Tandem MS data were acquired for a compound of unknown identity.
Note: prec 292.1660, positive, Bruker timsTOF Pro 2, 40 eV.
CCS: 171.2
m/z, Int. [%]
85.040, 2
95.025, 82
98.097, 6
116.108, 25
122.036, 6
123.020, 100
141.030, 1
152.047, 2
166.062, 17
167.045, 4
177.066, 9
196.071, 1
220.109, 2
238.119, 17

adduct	[M+H]+
formula	C15H21N3O3
smiles	C1COCC(C)CN1C(=O)c1cnc(OCC2CC2)cn1
